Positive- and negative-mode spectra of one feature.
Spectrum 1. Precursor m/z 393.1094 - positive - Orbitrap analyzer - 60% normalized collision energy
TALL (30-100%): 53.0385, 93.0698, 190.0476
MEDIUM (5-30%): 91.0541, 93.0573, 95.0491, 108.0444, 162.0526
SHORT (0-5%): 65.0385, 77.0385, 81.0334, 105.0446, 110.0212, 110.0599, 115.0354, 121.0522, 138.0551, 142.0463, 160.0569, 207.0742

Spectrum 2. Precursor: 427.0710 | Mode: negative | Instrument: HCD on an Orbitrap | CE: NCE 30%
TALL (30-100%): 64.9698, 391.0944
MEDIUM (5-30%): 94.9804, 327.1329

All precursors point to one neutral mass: 392.1021 from 393.1094 as [M+H]+, 392.1016 from 427.0710 as [M+Cl]-.
Formula: C16H19F3N2O4S
Fragments: from the [M+H]+ precursor, 190.0476 C8H7F3NO+, 162.0526 C7H7F3N+, 93.0698 C7H9+, 91.0541 C7H7+, 53.0385 C4H5+
Smiles: O=C(NCc1ccc(OCC(F)(F)F)nc1)C1CC12CCS(=O)(=O)CC2
